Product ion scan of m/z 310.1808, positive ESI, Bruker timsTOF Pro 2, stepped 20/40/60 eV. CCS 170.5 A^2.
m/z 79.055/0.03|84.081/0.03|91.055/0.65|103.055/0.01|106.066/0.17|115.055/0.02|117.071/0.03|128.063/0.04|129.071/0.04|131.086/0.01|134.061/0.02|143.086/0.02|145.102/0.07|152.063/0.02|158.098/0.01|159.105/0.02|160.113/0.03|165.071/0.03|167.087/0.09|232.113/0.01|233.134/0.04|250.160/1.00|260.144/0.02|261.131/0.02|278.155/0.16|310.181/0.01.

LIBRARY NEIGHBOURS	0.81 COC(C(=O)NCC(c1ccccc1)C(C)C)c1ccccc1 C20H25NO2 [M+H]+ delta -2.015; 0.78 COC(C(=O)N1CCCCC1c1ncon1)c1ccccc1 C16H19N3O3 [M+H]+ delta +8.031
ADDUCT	[M+H]+
FORMULA	C20H23NO2
FRAGMENTS	278.155 C19H20NO+, 250.160 C18H20N+, 145.102 C11H13+, 129.071 C10H9+, 128.063 C10H8+, 117.071 C9H9+, 106.066 C7H8N+, 91.055 C7H7+
NEUTRAL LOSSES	CH4O (methanol) to 278.155
DIAGNOSTIC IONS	91.055 = benzyl/tropylium
SMILES	COC(C(=O)NCC1(c2ccccc2)CCC1)c1ccccc1
